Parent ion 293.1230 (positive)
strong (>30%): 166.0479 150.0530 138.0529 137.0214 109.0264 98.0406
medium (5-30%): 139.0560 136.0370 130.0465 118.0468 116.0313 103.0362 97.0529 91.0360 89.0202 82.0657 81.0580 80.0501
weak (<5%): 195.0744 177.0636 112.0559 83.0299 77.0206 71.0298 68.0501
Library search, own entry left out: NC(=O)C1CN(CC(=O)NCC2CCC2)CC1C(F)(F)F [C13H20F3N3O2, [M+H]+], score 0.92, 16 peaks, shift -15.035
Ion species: [M+H]+
Which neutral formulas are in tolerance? C10H20ClF3N2O2 (-2.8 ppm), C11H15F3N4O2 (+3.5 ppm), C9H12N10O2 (+4.3 ppm), C13H22ClFN2S (-6.5 ppm); 26 CHNOPSFCl formulas within 10 ppm
What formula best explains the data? C11H15F3N4O2
For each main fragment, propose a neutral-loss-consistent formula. 166.0479 C6H7F3NO+; 150.0530 C6H7F3N+; 138.0529 C5H7F3N+; 137.0214 C5H4F3O+; 109.0264 C4H4F3+; 91.0360 C4H5F2+; 89.0202 C4H3F2+; 82.0657 C5H8N+
Annotated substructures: amide, tertiary amine, pyrrolidine, trifluoromethyl
Tentative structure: CCc1nc(CN2CC(C(N)=O)C(C(F)(F)F)C2)no1
Instrument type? Bruker timsTOF Pro 2
Energy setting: 60 eV
